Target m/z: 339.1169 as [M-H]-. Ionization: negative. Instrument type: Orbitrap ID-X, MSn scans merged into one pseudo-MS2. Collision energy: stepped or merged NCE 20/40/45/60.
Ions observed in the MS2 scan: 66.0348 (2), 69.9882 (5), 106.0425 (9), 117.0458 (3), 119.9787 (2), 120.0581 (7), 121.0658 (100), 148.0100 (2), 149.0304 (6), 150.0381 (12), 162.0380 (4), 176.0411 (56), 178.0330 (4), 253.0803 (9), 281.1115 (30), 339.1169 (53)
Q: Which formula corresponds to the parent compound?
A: C19H20N2O2S
Q: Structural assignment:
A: Cc1cc(C)cc(OCC(=O)Nc2sc3c(c2C#N)CCCC3)c1
